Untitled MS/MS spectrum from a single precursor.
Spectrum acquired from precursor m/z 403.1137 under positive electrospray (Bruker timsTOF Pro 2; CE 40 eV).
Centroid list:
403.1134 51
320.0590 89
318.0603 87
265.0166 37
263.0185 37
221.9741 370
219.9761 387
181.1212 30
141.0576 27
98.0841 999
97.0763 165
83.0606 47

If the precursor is [M+H]+, then M = 403.1137 - 1.0073 = 402.1064 Da.
The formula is C19H23BrN4O (+2.2 ppm, RDBE 10).
Consistent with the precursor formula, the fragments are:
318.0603 C15H17BrN3+, loss of C4H7NO
263.0185 C12H12BrN2+, loss of C7H12N2O
219.9761 C10H7BrN+, loss of C9H17N3O
98.0841 C5H10N2+, loss of C14H14BrN2O
97.0763 C5H9N2+, loss of C14H15BrN2O
83.0606 C4H7N2+, loss of C15H17BrN2O
Annotated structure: 2-{4-[(6-bromoquinolin-8-yl)methyl]piperazin-1-yl}-N-cyclopropylacetamide (C19H23BrN4O), O=C(CN1CCN(Cc2cc(Br)cc3cccnc23)CC1)NC1CC1
